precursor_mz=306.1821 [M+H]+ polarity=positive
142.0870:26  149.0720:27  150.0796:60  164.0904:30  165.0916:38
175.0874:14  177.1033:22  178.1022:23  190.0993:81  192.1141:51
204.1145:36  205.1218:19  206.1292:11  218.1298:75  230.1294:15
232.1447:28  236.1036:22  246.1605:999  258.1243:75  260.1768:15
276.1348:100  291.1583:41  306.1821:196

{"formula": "C16H23N3O3", "precursor_ion": "C16H24N3O3+", "fragments": "276.1348 C14H18N3O3+; 258.1243 C14H16N3O2+; 246.1605 C14H20N3O+; 218.1298 C12H16N3O+; 190.0993 C10H12N3O+", "groups": "carboxylic acid; methoxy; piperidine; pyrimidine", "smiles": "COc1c(C)nc(C2CC2)nc1N1CCCC(C)(C(=O)O)C1", "name": "1-(2-cyclopropyl-5-methoxy-6-methylpyrimidin-4-yl)-3-methylpiperidine-3-carboxylic acid", "instrument": "Bruker timsTOF Pro 2", "collision_energy": "40 eV", "ccs": "170.3"}
